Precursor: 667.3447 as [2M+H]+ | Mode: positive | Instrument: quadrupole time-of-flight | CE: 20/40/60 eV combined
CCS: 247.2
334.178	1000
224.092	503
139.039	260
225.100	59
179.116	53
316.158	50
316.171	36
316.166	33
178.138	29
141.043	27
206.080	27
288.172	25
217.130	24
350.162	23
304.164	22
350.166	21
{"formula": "C17H23N3O4", "fragments": "334.178 C17H24N3O4+; 224.092 C11H14NO4+; 139.039 C7H7O3+", "smiles": "C1(NC(=O)c2oc(CO)cc2C)CCOC1c1c(C)nn(C)c1C"}
